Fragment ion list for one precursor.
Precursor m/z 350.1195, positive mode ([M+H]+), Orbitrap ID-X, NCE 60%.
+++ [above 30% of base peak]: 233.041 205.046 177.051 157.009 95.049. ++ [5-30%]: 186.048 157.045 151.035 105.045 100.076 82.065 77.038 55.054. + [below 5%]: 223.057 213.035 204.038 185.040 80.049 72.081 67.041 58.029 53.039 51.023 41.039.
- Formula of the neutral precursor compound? C18H17F2NO4
- Annotated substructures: amide, alcohol, benzene ring, pyrrolidine, aryl fluoride
- Report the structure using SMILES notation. O=C(c1cc(F)c(Oc2ccccc2)c(F)c1)N1CC(O)CC1CO
